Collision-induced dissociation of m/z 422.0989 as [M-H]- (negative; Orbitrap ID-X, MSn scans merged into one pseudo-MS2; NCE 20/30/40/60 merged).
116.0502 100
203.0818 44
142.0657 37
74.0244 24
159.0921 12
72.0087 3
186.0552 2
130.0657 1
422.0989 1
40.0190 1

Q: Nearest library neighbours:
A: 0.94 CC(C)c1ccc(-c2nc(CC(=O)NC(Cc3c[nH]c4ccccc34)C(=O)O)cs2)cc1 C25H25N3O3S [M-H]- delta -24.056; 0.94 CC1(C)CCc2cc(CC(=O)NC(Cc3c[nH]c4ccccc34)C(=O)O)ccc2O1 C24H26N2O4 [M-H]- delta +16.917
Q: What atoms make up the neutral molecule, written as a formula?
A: C22H18FN3O3S
Q: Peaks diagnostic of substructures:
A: 74.0244 = glycinate
Q: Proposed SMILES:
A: O=C(Cc1csc(-c2ccc(F)cc2)n1)NC(Cc1c[nH]c2ccccc12)C(=O)O
